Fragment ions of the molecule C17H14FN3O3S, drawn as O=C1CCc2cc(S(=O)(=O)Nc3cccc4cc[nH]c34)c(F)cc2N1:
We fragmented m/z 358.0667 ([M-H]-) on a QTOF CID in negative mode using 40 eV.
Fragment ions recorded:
TALL (above 30% of base peak): 164.052 [C9H7FNO-]; 274.099; 338.062 [C17H12N3O3S-]; 144.046 [C9H6NO-]. MEDIUM (5-30%): 273.091; 246.068; 246.104; 232.088; 272.084. SHORT (below 5%): 228.014 [C9H7FNO3S-]; 244.088; 245.096.
